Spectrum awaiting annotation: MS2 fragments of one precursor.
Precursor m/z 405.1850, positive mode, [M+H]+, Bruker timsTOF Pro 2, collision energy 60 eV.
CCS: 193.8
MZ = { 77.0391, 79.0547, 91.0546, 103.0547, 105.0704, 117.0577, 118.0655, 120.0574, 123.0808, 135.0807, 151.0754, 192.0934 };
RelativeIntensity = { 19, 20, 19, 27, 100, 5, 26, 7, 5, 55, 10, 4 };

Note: [M+H]+ assumed; M = 405.1850 - 1.0073 = 404.1777 Da.
Even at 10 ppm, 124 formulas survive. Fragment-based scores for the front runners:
C14H28N8O2S2 +0.1 ppm, 100%
C19H22F2N6O2 +1.2 ppm, 100%
C22H24N6S -1.5 ppm, 100%
C21H28N2O4S +1.8 ppm, 100%
C24H25ClN4 +2.3 ppm, 100%
In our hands C21H28N2O4S and C22H24N6S covered the product ions equally; we went with C21H28N2O4S (+1.8 ppm, RDBE 9).
Annotated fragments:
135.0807 C9H11O+, loss of C12H18N2O3S
118.0655 C8H8N+, loss of C13H21NO4S
105.0704 C8H9+, loss of C13H20N2O4S
103.0547 C8H7+, loss of C13H22N2O4S
79.0547 C6H7+, loss of C15H22N2O4S
Proposed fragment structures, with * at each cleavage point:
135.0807 *c1c(C)cc(OC)cc1C
118.0655 *Cc1ccccc1CN*
79.0547 *c1ccccc1*
Record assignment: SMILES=C1CN(Cc2ccccc2CNS(=O)(=O)c2c(C)cc(OC)cc2C)CC1O; formula=C21H28N2O4S
